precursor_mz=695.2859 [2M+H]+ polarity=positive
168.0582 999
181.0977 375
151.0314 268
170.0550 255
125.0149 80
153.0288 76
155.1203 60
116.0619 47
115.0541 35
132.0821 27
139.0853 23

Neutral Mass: 347.1401
Formula: C18H22ClN3O2
Fragments: 181.0977 C9H13N2O2+, 168.0582 C9H11ClN+, 155.1203 C8H15N2O+, 151.0314 C9H8Cl+, 125.0149 C7H6Cl+, 116.0619 C9H8+, 115.0541 C9H7+
Rdbe: 9
Smiles: c1c(Cl)cccc1C1CC1NC(=O)NCCCc1c(C)noc1C
Name: 3-[2-(3-chlorophenyl)cyclopropyl]-1-[3-(3,5-dimethyl-1,2-oxazol-4-yl)propyl]urea
Instrument: Bruker timsTOF Pro 2
Collision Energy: 60 eV
Ccs: 256.8
